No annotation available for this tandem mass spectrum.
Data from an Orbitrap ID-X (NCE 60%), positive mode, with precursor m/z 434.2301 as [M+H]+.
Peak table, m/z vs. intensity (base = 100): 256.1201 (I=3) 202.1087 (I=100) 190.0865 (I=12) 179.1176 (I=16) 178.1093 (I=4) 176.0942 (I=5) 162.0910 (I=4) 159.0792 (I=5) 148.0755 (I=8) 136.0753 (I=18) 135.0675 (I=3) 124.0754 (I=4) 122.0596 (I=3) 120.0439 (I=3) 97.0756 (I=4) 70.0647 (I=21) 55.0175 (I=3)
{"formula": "C23H27N7O2", "smiles": "Cc1cc(C)n(-c2cc(N3CC(C(=O)N4CCN(c5ccc(O)cc5)CC4)C3)ncn2)n1"}
